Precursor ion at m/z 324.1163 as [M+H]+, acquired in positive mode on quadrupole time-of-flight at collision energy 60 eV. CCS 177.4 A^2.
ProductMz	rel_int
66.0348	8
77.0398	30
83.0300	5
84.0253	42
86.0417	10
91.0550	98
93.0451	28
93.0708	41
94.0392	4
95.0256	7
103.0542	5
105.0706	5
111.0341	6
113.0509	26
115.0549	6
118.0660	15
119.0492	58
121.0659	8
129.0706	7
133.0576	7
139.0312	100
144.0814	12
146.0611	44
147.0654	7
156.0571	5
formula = C15H15F2N3O3
groups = carboxylic acid, amide, benzene ring, pyrazole
smiles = Cc1cccc(C(NC(=O)c2ccnn2CC(F)F)C(=O)O)c1
name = 2-{[1-(2,2-difluoroethyl)-1H-pyrazol-5-yl]formamido}-2-(3-methylphenyl)acetic acid
